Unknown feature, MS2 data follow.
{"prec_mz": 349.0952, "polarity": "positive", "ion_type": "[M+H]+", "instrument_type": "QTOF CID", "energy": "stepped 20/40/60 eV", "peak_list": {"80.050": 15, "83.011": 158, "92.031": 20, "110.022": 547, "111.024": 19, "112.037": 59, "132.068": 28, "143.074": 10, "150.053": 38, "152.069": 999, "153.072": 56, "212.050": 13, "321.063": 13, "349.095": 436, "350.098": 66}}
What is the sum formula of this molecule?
C13H15F3N4O2S
What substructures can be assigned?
tertiary amine; aniline nitrogen; nitrile; sulfonamide; benzene ring; pyrrolidine; trifluoromethyl
Canonical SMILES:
N#Cc1cc(S(N)(=O)=O)ccc1NC1CCN(CC(F)(F)F)C1
